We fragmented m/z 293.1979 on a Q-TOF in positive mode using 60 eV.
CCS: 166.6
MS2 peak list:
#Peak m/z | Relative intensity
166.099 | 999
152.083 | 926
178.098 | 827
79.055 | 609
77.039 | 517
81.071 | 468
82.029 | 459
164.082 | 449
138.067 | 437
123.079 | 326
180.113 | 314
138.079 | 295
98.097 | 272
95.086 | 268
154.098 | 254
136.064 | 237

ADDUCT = [M+H]+
NEUTRAL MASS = 292.1899
PRECURSOR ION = C15H25N4O2+
FRAGMENTS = 178.098 C9H12N3O+, 166.099 C8H12N3O+, 164.082 C8H10N3O+, 152.083 C7H10N3O+, 82.029 C4H4NO+, 81.071 C6H9+, 79.055 C6H7+, 77.039 C6H5+
FORMULA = C15H24N4O2
RDBE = 6
GROUPS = amide; methoxy; aniline nitrogen; pyrimidine
SMILES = COc1nc(C)nc(N2CCCC(CC(N)=O)CC2)c1C
